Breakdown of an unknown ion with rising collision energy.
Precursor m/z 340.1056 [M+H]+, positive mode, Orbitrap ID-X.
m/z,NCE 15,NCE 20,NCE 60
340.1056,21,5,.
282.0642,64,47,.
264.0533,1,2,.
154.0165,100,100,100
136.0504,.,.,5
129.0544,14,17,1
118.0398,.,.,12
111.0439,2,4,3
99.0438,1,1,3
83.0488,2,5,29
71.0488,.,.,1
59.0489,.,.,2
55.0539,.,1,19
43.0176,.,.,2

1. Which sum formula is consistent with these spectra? C15H18ClN3O4
2. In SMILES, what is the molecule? CC1(C)OC2C(n3ccc4c(Cl)ncnc43)OC(CO)C2(C)O1
